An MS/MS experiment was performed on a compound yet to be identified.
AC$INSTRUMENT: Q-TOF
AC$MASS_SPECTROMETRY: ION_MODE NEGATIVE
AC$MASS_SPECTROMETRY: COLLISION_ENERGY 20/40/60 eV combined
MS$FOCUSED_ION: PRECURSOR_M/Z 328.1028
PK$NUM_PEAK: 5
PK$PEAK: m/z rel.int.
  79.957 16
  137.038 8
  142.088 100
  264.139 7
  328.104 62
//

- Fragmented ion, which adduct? [M-H]-
- Provide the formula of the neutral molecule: C15H20FNO4S
- Groups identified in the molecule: carboxylic acid; sulfonamide; benzene ring; piperidine; aryl fluoride
- Proposed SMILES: Cc1ccc(CS(=O)(=O)N2CCCC(CC(=O)O)C2)cc1F
